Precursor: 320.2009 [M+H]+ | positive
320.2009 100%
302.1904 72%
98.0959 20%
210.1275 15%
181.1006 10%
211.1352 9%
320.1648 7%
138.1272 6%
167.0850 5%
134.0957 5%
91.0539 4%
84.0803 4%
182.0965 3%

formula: C22H25NO
fragments: 302.1904 C22H24N+; 211.1352 C15H17N+; 210.1275 C15H16N+; 181.1006 C14H13+; 167.0850 C13H11+; 138.1272 C9H16N+; 134.0957 C9H12N+; 98.0959 C6H12N+
rdbe: 11
groups: alcohol; tertiary amine; benzene ring; piperidine; alkyne
name: 1,1-diphenyl-5-piperidin-1-ylpent-3-yn-1-ol
smiles: OC(CC#CCN1CCCCC1)(c1ccccc1)c1ccccc1
instrument: Orbitrap ID-X
collision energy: 20% (normalized)
